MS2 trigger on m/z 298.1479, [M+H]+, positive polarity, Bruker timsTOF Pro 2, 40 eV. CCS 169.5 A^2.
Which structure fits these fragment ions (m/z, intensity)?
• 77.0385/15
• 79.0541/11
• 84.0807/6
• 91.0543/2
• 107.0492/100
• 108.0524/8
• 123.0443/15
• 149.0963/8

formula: C15H23NO3S
smiles: CCCOc1cc(C)ccc1S(=O)(=O)N1CCCCC1
